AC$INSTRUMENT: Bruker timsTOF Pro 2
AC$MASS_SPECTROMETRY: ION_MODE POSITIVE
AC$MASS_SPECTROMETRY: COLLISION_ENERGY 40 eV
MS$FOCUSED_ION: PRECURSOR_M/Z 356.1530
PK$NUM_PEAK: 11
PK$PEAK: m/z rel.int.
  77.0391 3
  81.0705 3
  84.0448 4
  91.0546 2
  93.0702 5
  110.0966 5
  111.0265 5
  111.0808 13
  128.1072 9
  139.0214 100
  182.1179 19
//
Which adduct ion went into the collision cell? [M+H]+
What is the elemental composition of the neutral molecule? C17H25NO5S
What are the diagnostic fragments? 77.0391 = phenyl
Structure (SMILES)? Cc1ccc(S(=O)(=O)CCC(=O)NCC2(CO)CCOCC2)cc1
What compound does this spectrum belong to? N-{[4-(hydroxymethyl)oxan-4-yl]methyl}-3-(4-methylbenzenesulfonyl)propanamide
